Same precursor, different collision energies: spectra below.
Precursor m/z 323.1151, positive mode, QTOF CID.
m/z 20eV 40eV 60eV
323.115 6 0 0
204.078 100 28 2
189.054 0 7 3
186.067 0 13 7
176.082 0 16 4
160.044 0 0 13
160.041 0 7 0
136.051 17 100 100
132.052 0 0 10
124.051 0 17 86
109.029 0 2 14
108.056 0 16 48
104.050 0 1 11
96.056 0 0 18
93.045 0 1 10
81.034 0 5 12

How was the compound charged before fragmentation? [M+H]+
From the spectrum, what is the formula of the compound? C17H14N4O3
Molecular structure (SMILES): Cn1ccc(NC(=O)c2occc2COc2cccc(C#N)c2)n1
